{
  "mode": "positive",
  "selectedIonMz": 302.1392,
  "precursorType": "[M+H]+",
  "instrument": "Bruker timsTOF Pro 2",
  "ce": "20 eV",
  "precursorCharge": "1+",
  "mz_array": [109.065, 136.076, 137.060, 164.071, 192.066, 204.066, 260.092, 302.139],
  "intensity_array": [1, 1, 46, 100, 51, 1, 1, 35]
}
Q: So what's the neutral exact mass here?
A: 301.1314
Q: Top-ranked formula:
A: C17H19NO4
Q: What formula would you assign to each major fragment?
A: 192.066 C10H10NO3+, 164.071 C9H10NO2+, 137.060 C8H9O2+
Q: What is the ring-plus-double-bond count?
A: 9
Q: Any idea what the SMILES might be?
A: COc1ccc2c(c1)N(C(=O)c1occc1C(C)C)CCO2
